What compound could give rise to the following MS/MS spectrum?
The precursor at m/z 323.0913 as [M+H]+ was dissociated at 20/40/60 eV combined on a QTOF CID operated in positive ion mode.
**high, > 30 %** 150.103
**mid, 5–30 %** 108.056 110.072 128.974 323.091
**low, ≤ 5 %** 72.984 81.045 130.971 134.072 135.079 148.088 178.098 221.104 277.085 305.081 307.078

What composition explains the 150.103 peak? C8H12N3+. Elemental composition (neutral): C14H15ClN4O3. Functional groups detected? amide; lactam; furan; pyrazole; aryl chloride. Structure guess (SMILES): Cn1ccc(N2CCCC(NC(=O)c3ccc(Cl)o3)C2=O)n1.
